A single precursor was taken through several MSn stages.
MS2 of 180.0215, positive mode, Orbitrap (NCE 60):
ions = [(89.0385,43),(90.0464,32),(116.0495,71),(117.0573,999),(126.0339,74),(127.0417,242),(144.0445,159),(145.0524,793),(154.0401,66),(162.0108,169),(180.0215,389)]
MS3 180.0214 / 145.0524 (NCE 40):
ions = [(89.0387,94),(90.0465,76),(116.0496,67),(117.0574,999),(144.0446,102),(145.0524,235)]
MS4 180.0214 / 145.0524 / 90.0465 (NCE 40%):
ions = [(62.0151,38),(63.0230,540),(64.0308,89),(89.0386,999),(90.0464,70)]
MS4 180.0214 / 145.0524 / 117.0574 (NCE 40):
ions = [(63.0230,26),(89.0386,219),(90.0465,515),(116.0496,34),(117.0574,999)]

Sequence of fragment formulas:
C9H7ClNO+, minus Cl gives C9H7NO+, minus C2HNO gives C7H6+
C9H7ClNO+, minus Cl gives C9H7NO+, minus CO gives C8H7N+
Q: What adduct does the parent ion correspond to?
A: [M+H]+
Q: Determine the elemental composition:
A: C9H6ClNO
Q: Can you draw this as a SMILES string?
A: Oc1ccc(Cl)c2cccnc12
Q: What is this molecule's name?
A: 5-CHLORO-8-HYDROXYQUINOLINE
